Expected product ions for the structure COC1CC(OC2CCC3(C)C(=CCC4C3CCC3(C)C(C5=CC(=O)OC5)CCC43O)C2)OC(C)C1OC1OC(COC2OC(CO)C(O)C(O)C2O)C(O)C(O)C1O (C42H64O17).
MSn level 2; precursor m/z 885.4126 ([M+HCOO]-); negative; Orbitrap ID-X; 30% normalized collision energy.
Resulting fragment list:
59.0135 226
71.0135 761
73.0292 207
85.0292 191
89.0242 408
101.0242 999
113.0243 512
119.0348 208
125.0243 152
143.0350 174
161.0456 943
323.0978 184
